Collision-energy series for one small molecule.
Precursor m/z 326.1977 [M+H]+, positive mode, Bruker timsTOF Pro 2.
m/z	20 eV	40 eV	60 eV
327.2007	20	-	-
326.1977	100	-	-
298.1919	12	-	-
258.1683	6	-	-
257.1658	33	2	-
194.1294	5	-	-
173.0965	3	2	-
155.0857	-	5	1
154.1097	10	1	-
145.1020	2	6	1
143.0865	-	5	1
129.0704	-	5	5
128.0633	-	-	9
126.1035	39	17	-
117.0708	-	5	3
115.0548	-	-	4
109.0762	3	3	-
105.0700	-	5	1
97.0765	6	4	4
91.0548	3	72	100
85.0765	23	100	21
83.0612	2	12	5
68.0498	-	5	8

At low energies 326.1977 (C18H24N5O+) dominates the spectrum; 91.0548 (C7H7+) does so at high energies.
1. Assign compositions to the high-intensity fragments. 257.1658 C16H21N2O+; 154.1097 C6H12N5+; 91.0548 C7H7+; 85.0765 C4H9N2+; 83.0612 C4H7N2+
2. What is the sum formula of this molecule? C18H23N5O
3. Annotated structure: NC1CN(C(=O)CC2CC(c3ccccc3)C2)CC1n1ccnn1
